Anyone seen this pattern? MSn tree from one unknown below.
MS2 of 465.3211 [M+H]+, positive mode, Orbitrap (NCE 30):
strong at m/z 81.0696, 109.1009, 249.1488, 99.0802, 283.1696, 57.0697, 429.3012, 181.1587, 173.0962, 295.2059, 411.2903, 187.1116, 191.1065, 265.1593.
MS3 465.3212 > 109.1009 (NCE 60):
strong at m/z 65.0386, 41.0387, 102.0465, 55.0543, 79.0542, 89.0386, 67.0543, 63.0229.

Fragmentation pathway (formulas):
C27H45O6+ -(C19H32O6)-> C8H13+
- Elemental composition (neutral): C27H44O6
- NP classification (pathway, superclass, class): Terpenoids > Steroids > Ecdysteroids
- Compound: Ponasterone A
- Resolved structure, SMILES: CC(C)CCC(O)C(C)(O)C1CCC2(O)C3=CC(=O)C4CC(O)C(O)CC4(C)C3CCC12C
- Detected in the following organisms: Taxus cuspidata, Taxus brevifolia, Pteridium aquilinum and others
